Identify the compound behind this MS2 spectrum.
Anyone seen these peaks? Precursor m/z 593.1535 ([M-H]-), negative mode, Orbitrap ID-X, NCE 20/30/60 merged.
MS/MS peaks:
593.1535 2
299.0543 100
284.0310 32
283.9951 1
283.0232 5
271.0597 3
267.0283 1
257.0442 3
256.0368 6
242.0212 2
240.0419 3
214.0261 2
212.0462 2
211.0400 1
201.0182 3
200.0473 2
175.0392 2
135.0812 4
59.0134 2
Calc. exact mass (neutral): 594.1585. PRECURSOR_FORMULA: C27H29O15-. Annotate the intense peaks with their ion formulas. 299.0543 C16H11O6-; 284.0310 C15H8O6-; 283.0232 C15H7O6-; 257.0442 C14H9O5-; 256.0368 C14H8O5-. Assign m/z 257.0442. C14H9O5-. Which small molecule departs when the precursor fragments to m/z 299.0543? C11H18O9. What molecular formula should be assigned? C27H30O15. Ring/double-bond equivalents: 13. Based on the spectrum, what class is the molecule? Coumarin glycosides. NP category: Shikimates and Phenylpropanoids / Coumarins. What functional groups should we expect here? phenol; alcohol; methoxy; glycoside; benzene ring. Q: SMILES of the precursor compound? COc1cc(OC2OC(COC3OCC(O)(CO)C3O)C(O)C(O)C2O)c2c(-c3ccc(O)c(O)c3)cc(=O)oc2c1. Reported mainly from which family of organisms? Rubiaceae.
